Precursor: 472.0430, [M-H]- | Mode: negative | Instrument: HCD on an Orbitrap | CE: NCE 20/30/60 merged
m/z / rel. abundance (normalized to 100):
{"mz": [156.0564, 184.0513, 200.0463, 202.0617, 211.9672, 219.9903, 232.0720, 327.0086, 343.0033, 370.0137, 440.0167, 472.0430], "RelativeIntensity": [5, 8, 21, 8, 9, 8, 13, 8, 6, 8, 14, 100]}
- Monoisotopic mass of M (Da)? 473.0521
- So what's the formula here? C20H16Cl2F3N3O3
- Rings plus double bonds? 12
- Class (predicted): Benzene and substituted derivatives / Benzoic acids and derivatives
- Functional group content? amide; benzene ring; trifluoromethyl; aryl chloride
- Structure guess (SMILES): CON=CNC(=O)c1ccc(C2=NOC(c3cc(Cl)cc(Cl)c3)(C(F)(F)F)C2)cc1C
- Proper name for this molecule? Fluxametamide
